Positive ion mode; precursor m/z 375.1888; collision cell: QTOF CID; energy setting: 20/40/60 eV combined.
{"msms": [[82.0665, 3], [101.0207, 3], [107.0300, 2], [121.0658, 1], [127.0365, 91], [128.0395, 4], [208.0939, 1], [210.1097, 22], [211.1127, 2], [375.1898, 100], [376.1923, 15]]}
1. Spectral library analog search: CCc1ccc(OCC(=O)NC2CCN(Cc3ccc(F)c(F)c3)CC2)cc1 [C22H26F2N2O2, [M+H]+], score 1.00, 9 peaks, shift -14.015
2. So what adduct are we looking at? [M+H]+
3. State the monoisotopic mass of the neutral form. 374.1806
4. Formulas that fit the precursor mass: C16H30N4O2S2 (+1.4 ppm), C21H24F2N2O2 (+2.5 ppm), C26H24F2 (-8.2 ppm); 74 CHNOPSFCl formulas within 10 ppm
5. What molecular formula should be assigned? C21H24F2N2O2
6. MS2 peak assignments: 210.1097 C12H14F2N+, 127.0365 C7H5F2+
7. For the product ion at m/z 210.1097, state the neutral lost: C9H11NO2
8. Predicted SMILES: Cc1ccc(OCC(=O)NC2CCN(Cc3ccc(F)c(F)c3)CC2)cc1
